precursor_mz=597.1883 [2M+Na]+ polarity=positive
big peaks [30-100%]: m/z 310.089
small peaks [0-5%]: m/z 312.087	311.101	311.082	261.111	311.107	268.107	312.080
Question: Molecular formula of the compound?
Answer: C13H18FNO3S
Question: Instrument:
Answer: Bruker timsTOF Pro 2
Question: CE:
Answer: 20 eV
Question: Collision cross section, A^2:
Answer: 236.4
